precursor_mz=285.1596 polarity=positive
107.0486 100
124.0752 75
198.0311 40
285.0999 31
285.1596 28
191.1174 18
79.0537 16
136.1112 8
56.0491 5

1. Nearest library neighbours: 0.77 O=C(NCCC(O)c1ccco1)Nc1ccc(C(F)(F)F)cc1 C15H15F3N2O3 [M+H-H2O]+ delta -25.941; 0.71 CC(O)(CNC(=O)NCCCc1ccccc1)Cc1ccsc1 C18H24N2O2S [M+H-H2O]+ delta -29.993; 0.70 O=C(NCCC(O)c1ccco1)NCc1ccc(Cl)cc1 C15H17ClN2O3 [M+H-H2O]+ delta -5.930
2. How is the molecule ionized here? [M+H-H2O]+
3. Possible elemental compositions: C17H22N2O3 (-0.5 ppm), C14H26ClF3O (+1.5 ppm), C10H19FN8O2 (+4.6 ppm); 13 CHNOPSFCl formulas within 5 ppm
4. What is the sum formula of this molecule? C17H22N2O3
5. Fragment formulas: 191.1174 C11H15N2O+; 124.0752 C7H10NO+; 107.0486 C7H7O+
6. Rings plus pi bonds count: 8
7. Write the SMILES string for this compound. O=C(NCCCc1ccccc1)NCCC(O)c1ccoc1
8. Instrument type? Orbitrap ID-X
9. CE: NCE 20%
